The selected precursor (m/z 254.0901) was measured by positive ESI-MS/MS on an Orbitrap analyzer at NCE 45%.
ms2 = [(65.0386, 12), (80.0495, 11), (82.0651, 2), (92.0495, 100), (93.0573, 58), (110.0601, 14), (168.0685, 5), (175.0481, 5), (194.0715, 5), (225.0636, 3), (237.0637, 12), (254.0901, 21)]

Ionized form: [M+H]+. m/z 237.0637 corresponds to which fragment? C12H8F3N2+. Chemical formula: C12H10F3N3. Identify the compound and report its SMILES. c1cc(C(F)(F)F)cc(NCc2cccnc2)n1.
